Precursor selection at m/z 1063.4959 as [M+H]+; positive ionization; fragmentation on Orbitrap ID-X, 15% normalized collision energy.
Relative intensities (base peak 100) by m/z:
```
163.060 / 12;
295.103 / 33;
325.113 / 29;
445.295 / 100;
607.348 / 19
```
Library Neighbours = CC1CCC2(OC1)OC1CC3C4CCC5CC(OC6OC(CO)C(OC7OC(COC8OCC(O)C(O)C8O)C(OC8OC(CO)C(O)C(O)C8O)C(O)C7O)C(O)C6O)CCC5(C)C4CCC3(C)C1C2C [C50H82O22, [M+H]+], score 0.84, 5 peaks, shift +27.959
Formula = C50H78O24
Class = Steroids and steroid derivatives / Steroidal glycosides
Np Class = Terpenoids > Steroids
Smiles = CC1CCC2(OC1)OC1CC3C4CCC5CC(OC6OC(CO)C(OC7OC(CO)C(O)C(OC8OCC(O)C(O)C8O)C7OC7OC(CO)C(O)C(O)C7O)C(O)C6O)C(O)CC5(C)C4=CC(=O)C3(C)C1C2C
